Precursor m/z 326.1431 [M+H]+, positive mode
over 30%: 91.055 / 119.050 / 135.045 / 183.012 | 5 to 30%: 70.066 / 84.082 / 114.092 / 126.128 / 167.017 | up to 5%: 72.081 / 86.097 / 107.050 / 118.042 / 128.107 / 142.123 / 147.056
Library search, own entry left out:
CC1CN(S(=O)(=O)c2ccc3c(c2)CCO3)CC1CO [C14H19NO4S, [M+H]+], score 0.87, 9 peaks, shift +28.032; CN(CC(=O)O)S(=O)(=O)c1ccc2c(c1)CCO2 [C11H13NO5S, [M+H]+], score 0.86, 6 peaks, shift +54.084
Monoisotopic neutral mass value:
325.1348
Which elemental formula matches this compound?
C16H23NO4S
Are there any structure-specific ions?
91.055 = benzyl/tropylium
Please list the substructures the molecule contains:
sulfonamide; benzene ring; morpholine
Please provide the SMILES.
CCC1CN(S(=O)(=O)c2cccc3c2OCC3)CC(CC)O1
Substance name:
4-(2,3-dihydro-1-benzofuran-7-sulfonyl)-2,6-diethylmorpholine
Instrument:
Bruker timsTOF Pro 2
Which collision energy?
40 eV
